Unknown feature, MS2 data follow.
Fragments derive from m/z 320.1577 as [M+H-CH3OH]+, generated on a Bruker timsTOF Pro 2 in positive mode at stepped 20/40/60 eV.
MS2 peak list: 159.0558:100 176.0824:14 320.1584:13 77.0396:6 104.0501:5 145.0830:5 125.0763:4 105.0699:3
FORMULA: C18H23F2N3O2
SMILES: COC1(CNC(=O)c2nn(C)c3ccccc23)CCC(C(F)F)CC1
NAME: N-{[4-(difluoromethyl)-1-methoxycyclohexyl]methyl}-1-methyl-1H-indazole-3-carboxamide
